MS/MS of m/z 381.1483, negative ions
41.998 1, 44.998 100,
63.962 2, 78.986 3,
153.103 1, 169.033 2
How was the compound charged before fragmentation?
[M+HCOO]-
Molecular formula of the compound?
C17H24N2O3S
Output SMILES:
CS(=O)(=O)c1ccccc1CCNC(=O)C12CCCC1NCC2
Which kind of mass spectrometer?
Orbitrap ID-X
Collision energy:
60% (normalized)
